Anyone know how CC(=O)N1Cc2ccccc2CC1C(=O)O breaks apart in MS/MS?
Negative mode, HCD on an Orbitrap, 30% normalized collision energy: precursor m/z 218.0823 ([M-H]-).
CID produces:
strong (>30%): 176.0713 [C10H10NO2-]
medium (5-30%): 174.0921 [C11H12NO-] 156.0814 [C11H10N-] 130.0658 [C9H8N-] 58.0293 [C2H4NO-]
weak (<5%): 132.0814 [C9H10N-] 105.0707 [C8H9-] 41.9981 [CNO-]
